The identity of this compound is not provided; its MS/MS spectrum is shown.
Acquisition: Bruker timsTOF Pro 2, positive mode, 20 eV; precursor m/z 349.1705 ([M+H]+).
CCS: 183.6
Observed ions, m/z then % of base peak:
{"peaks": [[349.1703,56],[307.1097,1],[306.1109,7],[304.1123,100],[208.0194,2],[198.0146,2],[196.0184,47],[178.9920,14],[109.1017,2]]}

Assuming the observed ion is [M+H]+, M is 349.1705 - 1.0073 = 348.1632 Da.
Of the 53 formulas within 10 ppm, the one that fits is C17H24N4O2S (+3.5 ppm, RDBE 8).
So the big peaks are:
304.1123 C15H18N3O2S+, loss of dimethylamine or ethylamine (C2H7N)
178.9920 C7H3N2O2S+, loss of C10H22N2
Pretty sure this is CN(C)C1(CNC(=O)c2cnc3sccn3c2=O)CCCCCC1 - formula checks out as C17H24N4O2S.
